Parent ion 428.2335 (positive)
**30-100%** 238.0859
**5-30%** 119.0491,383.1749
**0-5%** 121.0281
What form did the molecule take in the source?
[M+H]+
Which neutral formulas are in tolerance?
C27H29N3O2 (+0.6 ppm), C17H35FN3O6P (+3.4 ppm), C26H34ClNO2 (-3.7 ppm); 45 CHNOPSFCl formulas within 5 ppm
Which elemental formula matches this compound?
C27H29N3O2
Determine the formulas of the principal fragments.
383.1749 C25H23N2O2+; 238.0859 C15H12NO2+; 119.0491 C8H7O+
Losses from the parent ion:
C2H7N (dimethylamine or ethylamine) to 383.1749
Structure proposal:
Cc1ccccc1C(=O)Nc1ccc(C(=O)N2CCCC(N(C)C)c3ccccc32)cc1
Library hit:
Mozavaptan
MS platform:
Orbitrap ID-X
Collision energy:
30% (normalized)
